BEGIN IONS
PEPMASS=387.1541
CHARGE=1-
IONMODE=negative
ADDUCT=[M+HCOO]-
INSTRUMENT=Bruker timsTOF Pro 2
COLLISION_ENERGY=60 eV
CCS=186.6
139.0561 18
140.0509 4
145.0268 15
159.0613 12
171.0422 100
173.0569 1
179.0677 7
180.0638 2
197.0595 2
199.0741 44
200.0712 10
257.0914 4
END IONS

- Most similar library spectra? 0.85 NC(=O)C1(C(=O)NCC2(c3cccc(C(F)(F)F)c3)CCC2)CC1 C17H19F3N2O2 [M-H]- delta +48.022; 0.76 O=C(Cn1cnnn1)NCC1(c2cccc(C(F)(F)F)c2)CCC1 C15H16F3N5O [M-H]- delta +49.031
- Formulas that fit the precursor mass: C17H21F3N2O2 (+1.1 ppm), C14H22F4N2O3 (-2.2 ppm), C14H30O5S2 (+7.1 ppm), C15H29ClFO3P (+9.4 ppm); 56 CHNOPSFCl formulas within 10 ppm
- Empirical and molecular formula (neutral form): C17H21F3N2O2
- Peak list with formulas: 199.0741 C11H10F3-; 171.0422 C9H6F3-; 145.0268 C7H4F3-
- Which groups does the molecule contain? amide, benzene ring, trifluoromethyl
- What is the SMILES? CCC(=O)NCC(=O)NCC1(c2cccc(C(F)(F)F)c2)CCC1
